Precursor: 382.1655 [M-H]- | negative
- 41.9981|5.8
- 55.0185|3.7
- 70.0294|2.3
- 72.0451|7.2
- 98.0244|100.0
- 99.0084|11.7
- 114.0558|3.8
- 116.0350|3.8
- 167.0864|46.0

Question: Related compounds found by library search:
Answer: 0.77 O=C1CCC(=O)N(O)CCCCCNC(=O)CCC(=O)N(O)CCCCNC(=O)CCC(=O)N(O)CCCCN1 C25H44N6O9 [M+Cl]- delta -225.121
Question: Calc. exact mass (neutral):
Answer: 383.1733
Question: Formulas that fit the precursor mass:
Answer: C22H25NO5 (-1.3 ppm), C13H24F3N7OS (+3.3 ppm), C16H30ClNO7 (+4.4 ppm); 35 CHNOPSFCl formulas within 5 ppm
Question: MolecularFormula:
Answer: C22H25NO5
Question: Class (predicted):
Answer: Benzene and substituted derivatives / Biphenyls and derivatives
Question: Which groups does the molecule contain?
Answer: carboxylic acid; amide; benzene ring
Question: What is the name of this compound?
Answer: Sacubitrilat
Question: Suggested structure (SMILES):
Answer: CC(CC(Cc1ccc(-c2ccccc2)cc1)NC(=O)CCC(=O)O)C(=O)O
Question: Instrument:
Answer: Orbitrap ID-X
Question: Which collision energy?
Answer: 60% (normalized)
